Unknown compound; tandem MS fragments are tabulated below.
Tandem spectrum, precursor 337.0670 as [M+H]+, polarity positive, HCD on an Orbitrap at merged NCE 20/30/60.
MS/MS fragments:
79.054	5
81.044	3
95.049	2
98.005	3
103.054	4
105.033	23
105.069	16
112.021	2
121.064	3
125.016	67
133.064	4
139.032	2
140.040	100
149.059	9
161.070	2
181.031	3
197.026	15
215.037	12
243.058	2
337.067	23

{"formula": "C15H16N2O3S2", "smiles": "CSc1ccc(NS(=O)(=O)c2cccc3c2OCCC3)nc1"}
